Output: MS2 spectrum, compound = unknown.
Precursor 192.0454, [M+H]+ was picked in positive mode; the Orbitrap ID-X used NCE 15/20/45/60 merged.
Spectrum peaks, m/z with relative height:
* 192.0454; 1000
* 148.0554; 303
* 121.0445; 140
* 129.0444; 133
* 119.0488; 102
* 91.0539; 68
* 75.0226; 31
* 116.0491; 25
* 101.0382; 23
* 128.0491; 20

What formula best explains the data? C10H6FNO2
Annotation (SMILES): O=C(O)c1c(F)ccc2ccncc12
